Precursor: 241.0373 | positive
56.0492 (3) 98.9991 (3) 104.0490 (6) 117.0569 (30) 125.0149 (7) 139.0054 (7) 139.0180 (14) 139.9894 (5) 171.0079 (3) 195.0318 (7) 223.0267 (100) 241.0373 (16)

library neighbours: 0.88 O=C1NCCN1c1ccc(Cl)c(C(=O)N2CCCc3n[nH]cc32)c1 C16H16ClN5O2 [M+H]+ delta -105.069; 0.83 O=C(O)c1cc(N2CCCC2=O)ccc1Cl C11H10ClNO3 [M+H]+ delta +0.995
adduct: [M+H]+
candidate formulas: C10H9ClN2O3 (-0.6 ppm), C7H12O7S (-1.5 ppm), C8H5FN4O4 (+2.3 ppm), C6H7F3N4OS (+3.2 ppm), C6H10FN2O5P (-4.6 ppm); 10 CHNOPSFCl formulas within 5 ppm
formula: C10H9ClN2O3
precursor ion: C10H10ClN2O3+
diagnostic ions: 125.0149 = chlorobenzyl
smiles: O=C(O)c1cc(N2CCNC2=O)ccc1Cl
instrument: Orbitrap ID-X
collision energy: stepped or merged NCE 15/20/60
